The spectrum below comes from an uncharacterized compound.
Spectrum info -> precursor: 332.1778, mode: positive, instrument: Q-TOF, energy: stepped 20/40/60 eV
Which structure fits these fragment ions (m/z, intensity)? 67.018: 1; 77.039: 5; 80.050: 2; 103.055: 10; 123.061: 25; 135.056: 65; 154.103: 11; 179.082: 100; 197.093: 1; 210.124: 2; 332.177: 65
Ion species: [M+H]+. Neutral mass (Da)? 331.1696. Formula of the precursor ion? C18H23FN3O2+. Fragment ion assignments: 179.082 C9H11N2O2+, 154.103 C9H13FN+, 123.061 C8H8F+, 103.055 C8H7+, 77.039 C6H5+. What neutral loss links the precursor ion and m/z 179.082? C9H12FN. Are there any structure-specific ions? 77.039 = phenyl. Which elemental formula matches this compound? C18H22FN3O2. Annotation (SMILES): CC1Cc2c(C(=O)N(C)CCc3ccc(F)cc3)n[nH]c2C(C)O1. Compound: rac-(5R,7S)-N-[2-(4-fluorophenyl)ethyl]-N,5,7-trimethyl-1H,4H,5H,7H-pyrano[3,4-c]pyrazole-3-carboxamide.
